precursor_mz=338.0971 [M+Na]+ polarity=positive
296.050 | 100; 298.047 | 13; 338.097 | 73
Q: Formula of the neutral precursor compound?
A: C13H21N3O2S2
Q: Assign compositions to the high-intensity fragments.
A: 296.050 C10H15N3NaO2S2+
Q: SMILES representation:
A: CC(C)Oc1nnc(SCC(=O)N2CCCCCC2)s1
Q: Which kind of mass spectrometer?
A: Bruker timsTOF Pro 2
Q: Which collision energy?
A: stepped 20/40/60 eV
Q: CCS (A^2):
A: 182.8
